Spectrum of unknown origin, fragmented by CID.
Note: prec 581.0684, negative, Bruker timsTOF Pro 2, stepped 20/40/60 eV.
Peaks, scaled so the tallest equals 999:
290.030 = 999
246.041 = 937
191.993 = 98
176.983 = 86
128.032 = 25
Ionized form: [2M-H]-. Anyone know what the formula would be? C11H11F2NO4S. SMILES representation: O=C(O)C1CCN(S(=O)(=O)c2cc(F)cc(F)c2)C1.
